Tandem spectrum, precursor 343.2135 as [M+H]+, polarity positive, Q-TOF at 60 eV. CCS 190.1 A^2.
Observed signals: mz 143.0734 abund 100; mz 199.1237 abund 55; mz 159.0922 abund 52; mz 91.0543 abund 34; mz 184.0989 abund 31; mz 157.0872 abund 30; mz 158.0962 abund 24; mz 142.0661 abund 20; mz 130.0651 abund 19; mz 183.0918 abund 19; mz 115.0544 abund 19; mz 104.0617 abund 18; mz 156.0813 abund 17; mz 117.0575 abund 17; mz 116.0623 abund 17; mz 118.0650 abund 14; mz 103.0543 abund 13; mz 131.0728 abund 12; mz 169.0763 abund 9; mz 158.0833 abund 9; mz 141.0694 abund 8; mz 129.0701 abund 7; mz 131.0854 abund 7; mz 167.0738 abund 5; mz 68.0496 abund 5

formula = C19H26N4O2
groups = amide, methoxy, secondary amine, benzene ring, pyrrolidine, pyrazole
smiles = COC1CNC(C(=O)NC(C)c2ccc(-n3nc(C)cc3C)cc2)C1
